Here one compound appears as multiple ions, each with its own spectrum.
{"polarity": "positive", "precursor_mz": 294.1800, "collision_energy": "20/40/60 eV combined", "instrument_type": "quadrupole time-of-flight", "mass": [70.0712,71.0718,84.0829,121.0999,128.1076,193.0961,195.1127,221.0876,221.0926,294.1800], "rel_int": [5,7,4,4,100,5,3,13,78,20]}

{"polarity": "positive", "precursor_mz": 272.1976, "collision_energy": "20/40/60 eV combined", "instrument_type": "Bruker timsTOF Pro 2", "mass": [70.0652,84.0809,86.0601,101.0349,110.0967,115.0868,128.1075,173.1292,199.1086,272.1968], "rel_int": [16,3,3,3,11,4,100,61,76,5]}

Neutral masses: 271.1908 from 294.1800 as [M+Na]+; 271.1903 from 272.1976 as [M+H]+.
Formula	C13H25N3O3
Fragments	from the [M+Na]+ precursor, 221.0876 C9H14N2NaO3+, 195.1127 C10H15N2O2+, 193.0961 C10H13N2O2+, 128.1076 C7H14NO+, 71.0718 C4H9N+
Smiles	CC1CN(CC(=O)NC(=O)NC(C)(C)C)CC(C)O1
